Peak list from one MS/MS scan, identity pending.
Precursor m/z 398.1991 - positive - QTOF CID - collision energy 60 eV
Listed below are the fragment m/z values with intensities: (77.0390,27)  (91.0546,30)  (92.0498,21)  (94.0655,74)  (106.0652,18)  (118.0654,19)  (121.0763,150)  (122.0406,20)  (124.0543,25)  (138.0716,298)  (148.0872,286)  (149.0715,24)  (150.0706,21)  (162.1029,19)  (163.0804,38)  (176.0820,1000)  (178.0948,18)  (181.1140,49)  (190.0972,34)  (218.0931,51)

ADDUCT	[M+H]+
NEUTRAL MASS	397.1914
DIAGNOSTIC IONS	77.0390 = phenyl
FORMULA	C21H24FN5O2
RDBE	12
GROUPS	amide; phenol; aniline nitrogen; benzene ring; piperazine; pyrazole; pyrimidine
SMILES	Cc1nc2cc(O)nn2c(C)c1CCC(=O)N1CCN(c2ccccc2F)CC1
